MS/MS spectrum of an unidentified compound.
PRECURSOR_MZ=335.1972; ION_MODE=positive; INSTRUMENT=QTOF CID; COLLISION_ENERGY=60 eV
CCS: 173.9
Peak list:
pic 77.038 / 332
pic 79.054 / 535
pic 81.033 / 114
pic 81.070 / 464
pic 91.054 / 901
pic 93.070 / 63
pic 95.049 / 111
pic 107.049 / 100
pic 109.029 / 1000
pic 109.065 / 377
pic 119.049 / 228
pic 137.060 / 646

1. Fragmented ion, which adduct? [M+H]+
2. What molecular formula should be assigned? C18H26N2O4
3. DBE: 7
4. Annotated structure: CC(C)c1ccoc1C(=O)N1CCC(C2CCC(C(N)=O)O2)CC1
